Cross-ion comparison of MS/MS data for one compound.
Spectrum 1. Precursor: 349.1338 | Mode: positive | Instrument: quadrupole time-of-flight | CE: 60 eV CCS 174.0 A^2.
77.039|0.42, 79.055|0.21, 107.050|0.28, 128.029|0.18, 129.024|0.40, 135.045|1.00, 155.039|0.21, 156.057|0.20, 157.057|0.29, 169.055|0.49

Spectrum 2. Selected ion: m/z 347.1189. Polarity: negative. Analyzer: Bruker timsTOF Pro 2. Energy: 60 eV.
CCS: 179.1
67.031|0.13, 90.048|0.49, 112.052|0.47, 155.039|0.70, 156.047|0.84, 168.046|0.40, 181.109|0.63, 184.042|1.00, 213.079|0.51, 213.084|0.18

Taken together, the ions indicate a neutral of 348.1265 from 349.1338 as [M+H]+, 348.1262 from 347.1189 as [M-H]-.
formula	C16H20N4O3S
fragments	from the [M+H]+ precursor, 169.055 C6H9N4S+, 135.045 C8H7O2+, 107.050 C7H7O+, 79.055 C6H7+, 77.039 C6H5+
name	3-({[4-ethyl-5-(morpholin-4-yl)-4H-1,2,4-triazol-3-yl]sulfanyl}methyl)benzoic acid
smiles	CCn1c(SCc2cccc(C(=O)O)c2)nnc1N1CCOCC1
